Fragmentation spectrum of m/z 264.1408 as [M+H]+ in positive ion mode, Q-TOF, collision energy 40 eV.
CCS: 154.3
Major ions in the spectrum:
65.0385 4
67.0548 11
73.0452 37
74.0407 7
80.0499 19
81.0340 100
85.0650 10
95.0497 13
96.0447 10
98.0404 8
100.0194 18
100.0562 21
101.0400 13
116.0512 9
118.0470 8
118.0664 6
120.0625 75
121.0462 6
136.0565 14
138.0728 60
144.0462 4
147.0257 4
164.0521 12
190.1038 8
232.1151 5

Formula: C12H19F2NO3
Rdbe: 3
Smiles: COC1(CC(=O)N2CC(F)(F)CC2CO)CCC1
